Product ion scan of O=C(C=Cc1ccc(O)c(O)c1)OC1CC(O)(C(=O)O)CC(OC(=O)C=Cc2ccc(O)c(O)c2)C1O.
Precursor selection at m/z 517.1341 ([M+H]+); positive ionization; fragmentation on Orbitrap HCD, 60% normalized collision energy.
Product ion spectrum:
S (>30%): [163.039 [C9H7O3+]; 135.044 [C8H7O2+]]
M (5-30%): [145.028 [C9H5O2+]; 117.033 [C8H5O+]; 89.038 [C7H5+]]
W (<5%): [107.049 [C7H7O+]]
